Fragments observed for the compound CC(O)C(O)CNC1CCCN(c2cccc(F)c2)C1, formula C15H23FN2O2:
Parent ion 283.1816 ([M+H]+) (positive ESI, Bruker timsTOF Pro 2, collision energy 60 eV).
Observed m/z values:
big peaks (>30%): 95.0298	122.0407	136.0565	148.0563 | mid-size peaks (5-30%): 75.0237	109.0454	124.0561	135.0485	150.0718	162.0721	176.0876	178.1031
CCS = 167.1
